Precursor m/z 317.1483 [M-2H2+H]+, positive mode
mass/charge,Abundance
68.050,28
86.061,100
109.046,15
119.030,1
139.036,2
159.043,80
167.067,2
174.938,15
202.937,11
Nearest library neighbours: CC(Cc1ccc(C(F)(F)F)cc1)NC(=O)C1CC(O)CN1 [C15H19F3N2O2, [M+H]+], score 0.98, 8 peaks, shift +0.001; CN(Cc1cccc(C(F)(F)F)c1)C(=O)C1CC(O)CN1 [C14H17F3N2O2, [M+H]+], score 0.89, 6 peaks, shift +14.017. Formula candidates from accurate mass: C12H24F4N2O3 (+0.1 ppm), C17H24N2O4 (-4.0 ppm), C10H21F5N6 (-7.7 ppm); 26 CHNOPSFCl formulas within 10 ppm. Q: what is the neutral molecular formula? C17H24N2O4. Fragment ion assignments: 159.043 C10H7O2+; 86.061 C4H8NO+; 68.050 C4H6N+. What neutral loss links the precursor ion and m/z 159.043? C7H14N2O2. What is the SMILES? C(=O)(COc1cc(C)cc(C)c1)N1CCN(CCC(=O)O)CC1. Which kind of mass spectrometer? Bruker timsTOF Pro 2. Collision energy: 60 eV. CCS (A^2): 167.4.
